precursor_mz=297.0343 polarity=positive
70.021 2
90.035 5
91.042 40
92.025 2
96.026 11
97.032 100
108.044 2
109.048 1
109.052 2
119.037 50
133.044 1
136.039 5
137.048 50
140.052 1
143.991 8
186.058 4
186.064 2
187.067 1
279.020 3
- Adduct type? [M+H]+
- Candidate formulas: C12H9FN2O4S (+1.1 ppm), C8H13F4O3PS (+3.7 ppm), C14H10ClFO4 (+6.3 ppm); 74 CHNOPSFCl formulas within 10 ppm
- Molecular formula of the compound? C12H9FN2O4S
- Annotated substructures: carboxylic acid, aniline nitrogen, sulfonamide, benzene ring, pyridine, aryl fluoride
- What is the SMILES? O=C(O)c1cccc(NS(=O)(=O)c2cncc(F)c2)c1
- Name: 3-(5-fluoropyridine-3-sulfonamido)benzoic acid
- MS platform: Bruker timsTOF Pro 2
- Which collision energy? 40 eV
- CCS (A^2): 160.3
